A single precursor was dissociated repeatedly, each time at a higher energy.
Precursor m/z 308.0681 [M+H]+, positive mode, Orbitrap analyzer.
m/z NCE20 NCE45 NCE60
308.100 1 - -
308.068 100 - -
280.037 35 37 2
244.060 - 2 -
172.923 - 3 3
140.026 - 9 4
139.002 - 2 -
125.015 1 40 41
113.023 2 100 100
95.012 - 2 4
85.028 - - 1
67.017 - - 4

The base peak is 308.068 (C15H15ClNO4+) when the collision energy is low and 113.023 (C5H5O3+) when it is high.
Fragments	280.037 C13H11ClNO4+; 125.015 C7H6Cl+; 113.023 C5H5O3+
Formula	C15H14ClNO4
Smiles	CCOc1coc(C(=O)NCc2ccccc2Cl)cc1=O
